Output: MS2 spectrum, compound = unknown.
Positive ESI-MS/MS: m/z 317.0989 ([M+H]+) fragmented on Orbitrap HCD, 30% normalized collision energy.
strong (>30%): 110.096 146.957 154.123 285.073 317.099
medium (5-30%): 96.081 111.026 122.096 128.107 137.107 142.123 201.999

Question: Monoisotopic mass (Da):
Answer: 316.0915
Question: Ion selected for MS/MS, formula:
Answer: C13H21N2O3S2+
Question: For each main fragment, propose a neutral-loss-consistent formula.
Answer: 285.073 C12H17N2O2S2+, 154.123 C9H16NO+, 146.957 C4H3O2S2+, 142.123 C8H16NO+, 110.096 C7H12N+
Question: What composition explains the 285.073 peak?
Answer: C12H17N2O2S2+
Question: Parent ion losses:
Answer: CH4O (methanol) to 285.073
Question: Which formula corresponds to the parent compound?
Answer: C13H20N2O3S2
Question: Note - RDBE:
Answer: 5
Question: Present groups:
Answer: methoxy, tertiary amine, sulfonamide, piperidine, thiophene
Question: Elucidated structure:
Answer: s1cccc1S(=O)(=O)N1CC(N2CCC(OC)CC2)C1
